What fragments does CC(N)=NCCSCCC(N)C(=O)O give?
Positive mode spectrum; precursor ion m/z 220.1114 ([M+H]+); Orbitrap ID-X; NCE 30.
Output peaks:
ABUNDANT, over 30%: 88.0213, 134.0269. LOW ABUNDANCE, up to 5%: 59.0602, 175.0902, 220.1121.
